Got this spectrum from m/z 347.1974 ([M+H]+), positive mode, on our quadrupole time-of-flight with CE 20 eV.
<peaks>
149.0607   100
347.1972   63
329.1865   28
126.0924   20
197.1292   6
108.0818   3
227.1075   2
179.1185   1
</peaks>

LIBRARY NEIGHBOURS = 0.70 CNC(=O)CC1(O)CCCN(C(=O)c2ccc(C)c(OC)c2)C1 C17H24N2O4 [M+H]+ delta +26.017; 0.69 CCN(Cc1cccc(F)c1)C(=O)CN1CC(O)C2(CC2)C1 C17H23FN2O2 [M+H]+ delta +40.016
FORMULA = C19H26N2O4
GROUPS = amide; alcohol; tertiary amine; benzene ring; pyrrolidine
SMILES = CCN(Cc1ccc2c(c1)OCCO2)C(=O)CN1CC(O)C2(CC2)C1
NAME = N-[(2,3-dihydro-1,4-benzodioxin-6-yl)methyl]-N-ethyl-2-{7-hydroxy-5-azaspiro[2.4]heptan-5-yl}acetamide
